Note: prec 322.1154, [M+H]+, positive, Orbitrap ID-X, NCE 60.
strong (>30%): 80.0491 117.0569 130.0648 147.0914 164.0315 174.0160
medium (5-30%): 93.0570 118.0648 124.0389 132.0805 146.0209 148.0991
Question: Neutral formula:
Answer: C16H14F3N3O
Question: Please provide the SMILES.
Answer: O=C(c1ccc(C(F)(F)F)nc1)N1CCCC1c1cccnc1
